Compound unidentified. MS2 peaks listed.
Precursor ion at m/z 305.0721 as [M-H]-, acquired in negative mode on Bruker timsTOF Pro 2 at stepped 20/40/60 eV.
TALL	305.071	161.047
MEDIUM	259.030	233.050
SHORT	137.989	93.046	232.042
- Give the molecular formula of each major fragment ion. 259.030 C11H7N4O2S-, 233.050 C10H9N4OS-, 137.989 C5H2N2OS-
- Detected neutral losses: C2H6O (ethanol) to 259.030
- Which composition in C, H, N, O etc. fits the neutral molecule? C13H14N4O3S
- Structure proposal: CCOC(=O)Cc1csc(NC(=O)c2cnc(C)cn2)n1
- Best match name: ethyl 2-[2-(5-methylpyrazine-2-amido)-1,3-thiazol-4-yl]acetate
